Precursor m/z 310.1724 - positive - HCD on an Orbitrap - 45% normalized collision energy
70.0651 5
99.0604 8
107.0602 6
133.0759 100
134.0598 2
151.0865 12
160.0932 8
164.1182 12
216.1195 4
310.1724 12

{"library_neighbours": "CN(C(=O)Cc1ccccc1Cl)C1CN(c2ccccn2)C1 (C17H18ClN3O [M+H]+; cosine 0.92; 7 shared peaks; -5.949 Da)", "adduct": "[M+H]+", "neutral_mass": "309.1653", "formula": "C16H21F2N3O", "precursor_ion": "C16H22F2N3O+", "fragments": "164.1182 C9H14N3+, 151.0865 C8H11N2O+, 133.0759 C8H9N2+", "groups": "amide; pyridine", "smiles": "CN(C(=O)C1CCC(F)(F)CC1)C1CN(c2ccccn2)C1"}
